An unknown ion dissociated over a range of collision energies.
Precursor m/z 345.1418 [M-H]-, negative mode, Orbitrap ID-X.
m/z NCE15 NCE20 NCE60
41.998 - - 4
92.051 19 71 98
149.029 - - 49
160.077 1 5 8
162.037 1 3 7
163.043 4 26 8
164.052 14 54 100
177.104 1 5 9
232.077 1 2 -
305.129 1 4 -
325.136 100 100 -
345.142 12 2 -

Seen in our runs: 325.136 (C19H18FN2O2-) tops the low-energy scan, 164.052 (C9H7FNO-) tops the high-energy scan.
Q: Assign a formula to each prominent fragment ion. 325.136 C19H18FN2O2-, 164.052 C9H7FNO-, 149.029 C8H4FNO-, 92.051 C6H6N-
Identify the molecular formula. C19H20F2N2O2
Report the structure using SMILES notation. CC(C(=O)NC(C)(C)C(=O)Nc1ccccc1)c1c(F)cccc1F
Name: 2-(2,6-difluorophenyl)-N-[1-methyl-1-(phenylcarbamoyl)ethyl]propanamide
